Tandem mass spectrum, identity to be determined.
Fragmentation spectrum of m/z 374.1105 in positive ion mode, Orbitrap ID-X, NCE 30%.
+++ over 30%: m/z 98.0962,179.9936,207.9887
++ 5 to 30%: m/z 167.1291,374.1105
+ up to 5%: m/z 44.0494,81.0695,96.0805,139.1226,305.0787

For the [M+H]+ case the neutral comes to 374.1105 - 1.0073 = 373.1032 Da.
61 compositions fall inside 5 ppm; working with C17H19N5OS2 (+0.3 ppm; RDBE 11).
Main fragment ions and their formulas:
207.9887 C9H6NOS2+, loss of C8H14N4
179.9936 C8H6NS2+, loss of C9H14N4O
167.1291 C8H15N4+, loss of C9H5NOS2
98.0962 C6H12N+, loss of C11H8N4OS2
96.0805 C6H10N+, loss of C11H10N4OS2
44.0494 C2H6N+, loss of C15H14N4OS2
Fragments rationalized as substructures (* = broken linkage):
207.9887 *C(=O)Cc1csc(-c2cccs2)n1
179.9936 *Cc1csc(-c2cccs2)n1
167.1291 *N1CCC(Cn2ccnn2)CC1
98.0962 *CC1CCN(*)CC1
So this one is 2-[2-(thiophen-2-yl)-1,3-thiazol-4-yl]-1-{4-[(1H-1,2,3-triazol-1-yl)methyl]piperidin-1-yl}ethan-1-one, C17H19N5OS2, with SMILES C1CC(Cn2ccnn2)CCN1C(=O)Cc1csc(-c2cccs2)n1.
